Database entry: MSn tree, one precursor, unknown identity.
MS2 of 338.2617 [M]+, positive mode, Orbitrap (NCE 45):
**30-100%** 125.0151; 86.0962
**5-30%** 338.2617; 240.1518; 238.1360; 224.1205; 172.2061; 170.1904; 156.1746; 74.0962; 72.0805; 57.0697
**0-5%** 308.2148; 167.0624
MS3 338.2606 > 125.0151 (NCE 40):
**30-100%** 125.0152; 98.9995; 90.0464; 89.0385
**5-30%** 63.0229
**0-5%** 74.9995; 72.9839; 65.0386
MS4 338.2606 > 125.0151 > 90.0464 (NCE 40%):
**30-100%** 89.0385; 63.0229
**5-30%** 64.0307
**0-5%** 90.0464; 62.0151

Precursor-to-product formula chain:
C21H37ClN+ -(C14H31N)-> C7H6Cl+ -(Cl)-> C7H6+
Proposed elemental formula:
C21H37ClN+
Give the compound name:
Clofilium
What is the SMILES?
CCCCCCC[N+](CC)(CC)CCCCc1ccc(Cl)cc1
